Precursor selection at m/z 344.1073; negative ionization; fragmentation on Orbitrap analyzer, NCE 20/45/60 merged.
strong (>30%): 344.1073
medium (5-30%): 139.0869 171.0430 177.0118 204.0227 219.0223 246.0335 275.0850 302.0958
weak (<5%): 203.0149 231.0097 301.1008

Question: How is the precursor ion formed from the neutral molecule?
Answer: [M-H]-
Question: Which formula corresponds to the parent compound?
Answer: C17H19N3O3S
Question: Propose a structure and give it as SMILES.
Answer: CCC(CC)C(=O)Nc1nc(-c2ccc3c(c2)NC(=O)CO3)cs1
